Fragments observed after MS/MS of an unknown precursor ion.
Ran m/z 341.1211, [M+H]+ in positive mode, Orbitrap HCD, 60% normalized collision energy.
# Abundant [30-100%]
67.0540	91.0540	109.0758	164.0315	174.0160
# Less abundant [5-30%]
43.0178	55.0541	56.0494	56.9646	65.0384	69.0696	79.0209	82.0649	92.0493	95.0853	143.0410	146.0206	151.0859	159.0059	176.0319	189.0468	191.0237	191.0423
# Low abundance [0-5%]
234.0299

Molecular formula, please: C15H15F3N4O2. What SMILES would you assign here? Cc1nc(C2(NC(=O)c3ccc(C(F)(F)F)nc3)CCCC2)no1.
